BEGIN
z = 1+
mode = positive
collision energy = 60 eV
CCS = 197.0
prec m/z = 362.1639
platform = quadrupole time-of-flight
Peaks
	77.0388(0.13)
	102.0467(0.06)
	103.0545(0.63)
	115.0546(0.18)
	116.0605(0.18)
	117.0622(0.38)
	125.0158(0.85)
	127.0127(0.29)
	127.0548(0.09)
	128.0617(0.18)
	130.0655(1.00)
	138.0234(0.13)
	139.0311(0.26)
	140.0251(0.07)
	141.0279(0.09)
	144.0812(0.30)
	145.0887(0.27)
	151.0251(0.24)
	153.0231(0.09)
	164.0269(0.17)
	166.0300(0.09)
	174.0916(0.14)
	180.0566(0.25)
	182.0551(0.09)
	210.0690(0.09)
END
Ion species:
[M+H]+
Annotate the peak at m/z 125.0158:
C7H6Cl+
Which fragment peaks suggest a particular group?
125.0158 = chlorobenzyl
Give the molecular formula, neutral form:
C19H24ClN3O2
Degree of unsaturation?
9
Assigned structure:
Clc1ccc(C2CN(Cc3noc(C4CCCCC4)n3)CCO2)cc1
